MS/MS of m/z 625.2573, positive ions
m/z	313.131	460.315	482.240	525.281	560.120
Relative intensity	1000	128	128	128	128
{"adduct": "[2M+H]+", "formula": "C13H20N4O3S", "precursor_ion": "C26H41N8O6S2+", "instrument": "Bruker timsTOF Pro 2", "collision_energy": "20 eV", "ccs": "227.3"}
